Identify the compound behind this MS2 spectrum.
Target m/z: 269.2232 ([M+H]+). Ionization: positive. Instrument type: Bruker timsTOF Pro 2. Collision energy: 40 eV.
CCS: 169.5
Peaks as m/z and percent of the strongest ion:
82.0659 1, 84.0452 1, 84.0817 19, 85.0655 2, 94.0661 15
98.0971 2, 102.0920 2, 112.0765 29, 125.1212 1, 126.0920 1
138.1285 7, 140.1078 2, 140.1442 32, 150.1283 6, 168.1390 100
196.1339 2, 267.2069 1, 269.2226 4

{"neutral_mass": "268.2151", "diagnostic_ions": "84.0817 = tetrahydropyridinium (piperidine type)", "formula": "C15H28N2O2", "name": "1-(2-methylpropyl)-N-[(oxolan-2-yl)methyl]piperidine-4-carboxamide", "smiles": "CC(C)CN1CCC(C(=O)NCC2CCCO2)CC1"}
